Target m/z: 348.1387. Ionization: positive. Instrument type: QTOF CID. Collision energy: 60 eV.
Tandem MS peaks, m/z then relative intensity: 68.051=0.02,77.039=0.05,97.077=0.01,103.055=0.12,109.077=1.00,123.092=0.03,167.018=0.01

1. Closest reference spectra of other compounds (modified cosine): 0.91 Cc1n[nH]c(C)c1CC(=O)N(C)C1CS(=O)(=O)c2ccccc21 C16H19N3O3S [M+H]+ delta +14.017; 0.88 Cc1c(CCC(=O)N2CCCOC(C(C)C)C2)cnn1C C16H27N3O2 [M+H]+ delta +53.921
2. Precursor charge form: [M+H]+
3. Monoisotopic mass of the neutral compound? 347.1304
4. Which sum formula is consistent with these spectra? C17H21N3O3S
5. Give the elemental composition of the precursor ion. C17H22N3O3S+
6. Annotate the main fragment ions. 109.077 C6H9N2+; 103.055 C8H7+; 77.039 C6H5+
7. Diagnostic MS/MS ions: 77.039 = phenyl
8. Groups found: amide; sulfone; benzene ring; pyrazole
9. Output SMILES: S1(=O)(=O)CC(N(C)C(=O)CCc2c(C)n[nH]c2C)c2ccccc21
10. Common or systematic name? 3-(3,5-dimethyl-1H-pyrazol-4-yl)-N-(1,1-dioxo-2,3-dihydro-1lambda6-benzothiophen-3-yl)-N-methylpropanamide
